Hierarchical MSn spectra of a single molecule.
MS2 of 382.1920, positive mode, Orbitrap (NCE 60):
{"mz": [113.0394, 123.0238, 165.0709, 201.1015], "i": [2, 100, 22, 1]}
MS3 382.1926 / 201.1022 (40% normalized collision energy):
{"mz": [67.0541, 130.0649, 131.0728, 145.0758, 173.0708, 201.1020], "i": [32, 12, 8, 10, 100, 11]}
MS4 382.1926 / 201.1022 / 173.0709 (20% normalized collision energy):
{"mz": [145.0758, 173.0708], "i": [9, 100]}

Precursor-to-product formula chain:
C22H25FN3O2+, minus C10H12FNO gives C12H13N2O+, minus C2H4 gives C10H9N2O+
- What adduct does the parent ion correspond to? [M+H]+
- What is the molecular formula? C22H24FN3O2
- Chemical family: Carbonyl compounds
- Resolved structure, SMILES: C1(n2c(=O)[nH]c3ccccc32)CCN(CCCC(=O)c2ccc(F)cc2)CC1
- Compound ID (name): Benperidol
